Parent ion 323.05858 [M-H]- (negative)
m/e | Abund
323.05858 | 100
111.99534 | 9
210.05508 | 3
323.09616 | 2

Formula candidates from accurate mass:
C9H14F5N2O3P (-1.1 ppm), C18H13ClN2O2 (-2.2 ppm), C13H10F2N4O4 (-3.6 ppm); 44 CHNOPSFCl formulas within 5 ppm
Elemental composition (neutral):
C18H13ClN2O2
What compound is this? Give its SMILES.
O=C(Nc1ccc(Oc2ccccc2)cc1)c1ccnc(Cl)c1
Compound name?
2-chloro-N-(4-phenoxyphenyl)isonicotinamide
Which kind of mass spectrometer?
Orbitrap ID-X
CE:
20% (normalized)
